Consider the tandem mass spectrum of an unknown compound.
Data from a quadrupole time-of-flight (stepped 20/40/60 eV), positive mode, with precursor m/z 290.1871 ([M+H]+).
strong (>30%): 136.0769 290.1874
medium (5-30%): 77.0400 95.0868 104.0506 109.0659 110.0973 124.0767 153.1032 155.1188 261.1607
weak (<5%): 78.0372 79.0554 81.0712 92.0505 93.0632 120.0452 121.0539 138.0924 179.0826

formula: C16H23N3O2
smiles: COc1cc(CCNC(=O)C2NCC23CCCC3)ccn1
